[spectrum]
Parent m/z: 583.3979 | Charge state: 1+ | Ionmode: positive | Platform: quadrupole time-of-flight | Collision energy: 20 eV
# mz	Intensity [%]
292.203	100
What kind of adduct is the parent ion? [2M+H]+. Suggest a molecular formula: C16H25N3O2. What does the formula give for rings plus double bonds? 6.
